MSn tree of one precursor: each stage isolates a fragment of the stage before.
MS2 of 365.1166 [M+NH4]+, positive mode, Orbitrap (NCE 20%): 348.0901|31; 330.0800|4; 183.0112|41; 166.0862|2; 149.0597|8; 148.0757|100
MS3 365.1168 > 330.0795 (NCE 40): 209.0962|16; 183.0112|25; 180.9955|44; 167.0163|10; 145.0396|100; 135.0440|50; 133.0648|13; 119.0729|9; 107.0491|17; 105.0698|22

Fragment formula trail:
C17H21N2O5S+ -(H5NO)-> C17H16NO4S+
Determine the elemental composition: C17H17NO5S. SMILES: O=C(O)c1cccc(CCNS(=O)(=O)c2ccc3c(c2)CCO3)c1.
